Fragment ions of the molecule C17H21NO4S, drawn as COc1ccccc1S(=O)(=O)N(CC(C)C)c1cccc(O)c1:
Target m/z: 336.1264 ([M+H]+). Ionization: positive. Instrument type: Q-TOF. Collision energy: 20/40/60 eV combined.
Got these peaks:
>30%: 122.0608 [C7H8NO+]; 165.1156 [C10H15NO+]
5-30%: 94.0417 [C6H6O+]
<5%: 95.0490 [C6H7O+]; 180.1024
Ion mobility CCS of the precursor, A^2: 169.5
